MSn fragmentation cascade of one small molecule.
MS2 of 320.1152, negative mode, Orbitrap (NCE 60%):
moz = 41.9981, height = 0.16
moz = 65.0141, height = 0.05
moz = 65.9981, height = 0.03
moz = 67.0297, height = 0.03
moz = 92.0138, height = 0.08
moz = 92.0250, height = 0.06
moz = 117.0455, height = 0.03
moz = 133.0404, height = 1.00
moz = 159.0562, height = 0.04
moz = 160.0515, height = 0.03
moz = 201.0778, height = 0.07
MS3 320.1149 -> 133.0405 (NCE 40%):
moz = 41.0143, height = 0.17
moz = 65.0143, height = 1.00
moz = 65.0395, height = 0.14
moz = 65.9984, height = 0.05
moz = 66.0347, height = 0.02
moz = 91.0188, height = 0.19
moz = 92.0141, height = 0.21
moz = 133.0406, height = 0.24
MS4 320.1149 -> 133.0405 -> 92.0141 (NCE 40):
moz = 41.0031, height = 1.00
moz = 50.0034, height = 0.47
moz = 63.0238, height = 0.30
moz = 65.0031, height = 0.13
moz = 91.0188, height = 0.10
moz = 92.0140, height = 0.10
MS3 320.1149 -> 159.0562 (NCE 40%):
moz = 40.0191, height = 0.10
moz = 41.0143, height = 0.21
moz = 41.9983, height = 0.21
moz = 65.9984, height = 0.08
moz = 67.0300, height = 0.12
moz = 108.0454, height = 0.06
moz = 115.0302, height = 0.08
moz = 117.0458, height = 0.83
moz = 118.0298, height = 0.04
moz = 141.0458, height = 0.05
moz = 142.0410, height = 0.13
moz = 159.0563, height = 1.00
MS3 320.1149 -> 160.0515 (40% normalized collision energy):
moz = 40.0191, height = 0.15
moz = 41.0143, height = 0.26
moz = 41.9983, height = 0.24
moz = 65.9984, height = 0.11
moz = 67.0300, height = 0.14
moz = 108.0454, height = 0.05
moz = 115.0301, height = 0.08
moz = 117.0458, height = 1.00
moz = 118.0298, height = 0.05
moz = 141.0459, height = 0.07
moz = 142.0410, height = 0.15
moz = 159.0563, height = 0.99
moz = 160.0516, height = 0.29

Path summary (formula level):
C17H14N5O2- -(C10H9N3O)-> C7H5N2O- -(C2H3N)-> C5H2NO-
- Anyone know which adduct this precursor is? [M-H]-
- Formula: C17H15N5O2
- What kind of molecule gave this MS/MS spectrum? Benzene and substituted derivatives / Benzoic acids and derivatives
- Structure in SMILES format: NC(=O)c1ccccc1Nc1ccnc(Nc2cccc(O)c2)n1
